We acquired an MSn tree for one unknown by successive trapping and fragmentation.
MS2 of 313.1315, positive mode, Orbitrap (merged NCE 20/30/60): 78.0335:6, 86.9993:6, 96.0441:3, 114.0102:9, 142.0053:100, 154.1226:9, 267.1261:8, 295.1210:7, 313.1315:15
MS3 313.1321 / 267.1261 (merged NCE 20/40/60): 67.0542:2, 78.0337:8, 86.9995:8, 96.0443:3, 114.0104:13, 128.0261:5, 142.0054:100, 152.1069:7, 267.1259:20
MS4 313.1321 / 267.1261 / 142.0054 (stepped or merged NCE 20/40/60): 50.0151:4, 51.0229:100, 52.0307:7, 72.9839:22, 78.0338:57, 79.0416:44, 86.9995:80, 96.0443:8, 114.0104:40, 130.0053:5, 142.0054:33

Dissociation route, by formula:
C15H22ClN2O3+, minus CH2O2 gives C14H20ClN2O+, minus C8H15N gives C6H5ClNO+
adduct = [M+H]+
formula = C15H21ClN2O3
smiles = Cn1cc(Cl)cc1C(=O)N1CCCC(C(C)(C)C(=O)O)C1
